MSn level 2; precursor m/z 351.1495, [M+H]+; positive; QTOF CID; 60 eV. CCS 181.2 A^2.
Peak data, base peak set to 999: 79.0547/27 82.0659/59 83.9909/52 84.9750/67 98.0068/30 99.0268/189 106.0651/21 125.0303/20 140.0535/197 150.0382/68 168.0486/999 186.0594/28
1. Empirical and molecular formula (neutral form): C16H22N4O3S
2. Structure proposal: COC1CC(c2nc(C)no2)N(C(=O)c2csc(CC(C)C)n2)C1
